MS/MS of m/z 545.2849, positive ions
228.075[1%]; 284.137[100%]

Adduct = [2M+Na]+
Neutral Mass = 261.1477
Formula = C14H19N3O2
Fragments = 284.137 C14H19N3NaO2+
Smiles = CC(C)Oc1cccnc1-c1nc(C(C)(C)C)no1
Name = 2-(3-tert-butyl-1,2,4-oxadiazol-5-yl)-3-(propan-2-yloxy)pyridine
Instrument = Bruker timsTOF Pro 2
Collision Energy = 20/40/60 eV combined
Ccs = 238.2
